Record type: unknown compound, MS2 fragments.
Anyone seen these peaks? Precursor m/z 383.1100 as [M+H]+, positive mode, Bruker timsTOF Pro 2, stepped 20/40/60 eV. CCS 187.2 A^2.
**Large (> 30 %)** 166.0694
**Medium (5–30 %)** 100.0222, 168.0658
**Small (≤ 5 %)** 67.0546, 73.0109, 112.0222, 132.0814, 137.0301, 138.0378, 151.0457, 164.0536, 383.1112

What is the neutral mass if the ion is [M+H]+? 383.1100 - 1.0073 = 382.1027 Da.
Q: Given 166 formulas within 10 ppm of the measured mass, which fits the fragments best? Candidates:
C15H16F2N6O2S +1.0 ppm, 100%
C14H23FN2O5S2 -1.4 ppm, 100%
C17H22N2O4S2 +1.6 ppm, 100%
Coverage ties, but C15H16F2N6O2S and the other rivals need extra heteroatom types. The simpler C17H22N2O4S2 is right (+1.6 ppm; RDBE 8).
Explaining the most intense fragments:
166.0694 C9H12NS+, loss of C8H11NO4S
138.0378 C7H8NS+, loss of C10H15NO4S
112.0222 C5H6NS+, loss of C12H17NO4S
100.0222 C4H6NS+, loss of C13H17NO4S
Structural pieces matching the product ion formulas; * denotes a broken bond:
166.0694 *C1(c2nc(C)cs2)CCCC1
100.0222 *c1nc(C)cs1
The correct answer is 3,4-dimethoxy-N-[1-(4-methyl-1,3-thiazol-2-yl)cyclopentyl]benzene-1-sulfonamide, C17H22N2O4S2, SMILES COc1ccc(S(=O)(=O)NC2(c3nc(C)cs3)CCCC2)cc1OC.
